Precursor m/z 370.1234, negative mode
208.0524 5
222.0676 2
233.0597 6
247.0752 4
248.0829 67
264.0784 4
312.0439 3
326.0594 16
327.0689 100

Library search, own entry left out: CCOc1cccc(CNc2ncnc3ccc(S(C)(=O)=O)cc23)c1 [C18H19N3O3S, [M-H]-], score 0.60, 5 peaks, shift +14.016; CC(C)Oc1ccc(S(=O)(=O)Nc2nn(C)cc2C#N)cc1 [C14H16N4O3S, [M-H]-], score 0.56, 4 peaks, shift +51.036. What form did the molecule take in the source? [M-H]-. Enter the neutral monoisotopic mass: 371.1304. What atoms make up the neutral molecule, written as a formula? C19H21N3O3S. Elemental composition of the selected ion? C19H20N3O3S-. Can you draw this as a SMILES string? Cc1cc(Nc2ncnc3ccc(S(C)(=O)=O)cc23)ccc1OC(C)C. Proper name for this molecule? 6-methanesulfonyl-N-[3-methyl-4-(propan-2-yloxy)phenyl]quinazolin-4-amine. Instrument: Bruker timsTOF Pro 2. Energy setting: 40 eV. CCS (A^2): 198.3.
